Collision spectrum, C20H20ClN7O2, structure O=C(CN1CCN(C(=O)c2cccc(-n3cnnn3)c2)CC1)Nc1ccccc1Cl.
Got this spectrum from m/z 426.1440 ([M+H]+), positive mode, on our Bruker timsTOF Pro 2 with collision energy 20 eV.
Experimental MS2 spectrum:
m/z (Th),Abundance,Annotation
243.125,100,
145.041,40,C8H5N2O+
99.092,11,C5H11N2+
398.138,8,
426.144,5,C20H21ClN7O2+
188.082,5,C10H10N3O+
